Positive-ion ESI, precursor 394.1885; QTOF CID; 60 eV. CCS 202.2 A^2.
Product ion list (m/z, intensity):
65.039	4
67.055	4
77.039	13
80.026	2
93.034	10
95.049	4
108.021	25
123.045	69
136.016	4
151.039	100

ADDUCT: [M+H]+
FORMULA: C21H23N5O3
NAME: 3-(cyclopentyloxy)-4-methoxy-N-[1-(6-methylpyridazin-3-yl)-1H-pyrazol-5-yl]benzamide
SMILES: COc1ccc(C(=O)Nc2ccnn2-c2ccc(C)nn2)cc1OC1CCCC1
